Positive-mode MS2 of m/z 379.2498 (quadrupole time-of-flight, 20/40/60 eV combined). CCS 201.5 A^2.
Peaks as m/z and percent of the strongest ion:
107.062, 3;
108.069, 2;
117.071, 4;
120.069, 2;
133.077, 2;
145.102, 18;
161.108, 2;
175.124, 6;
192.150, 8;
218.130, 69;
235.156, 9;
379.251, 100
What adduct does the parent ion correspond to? [M+H]+. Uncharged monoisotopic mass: 378.2420. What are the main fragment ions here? 235.156 C12H19N4O+; 218.130 C12H16N3O+; 192.150 C11H18N3+; 175.124 C11H15N2+; 145.102 C11H13+. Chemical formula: C23H30N4O. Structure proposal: CC1(C)CC(NC(=O)NCC2CCN(c3ccncc3)CC2)c2ccccc21. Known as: 3-(3,3-dimethyl-2,3-dihydro-1H-inden-1-yl)-1-{[1-(pyridin-4-yl)piperidin-4-yl]methyl}urea.
